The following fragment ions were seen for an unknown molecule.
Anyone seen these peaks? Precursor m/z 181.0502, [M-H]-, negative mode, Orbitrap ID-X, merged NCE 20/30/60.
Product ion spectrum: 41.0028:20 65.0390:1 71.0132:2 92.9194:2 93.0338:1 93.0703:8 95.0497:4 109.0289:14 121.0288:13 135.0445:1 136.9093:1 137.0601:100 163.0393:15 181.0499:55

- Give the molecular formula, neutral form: C9H10O4
- Output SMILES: C(Cc1ccc(O)cc1O)C(=O)O
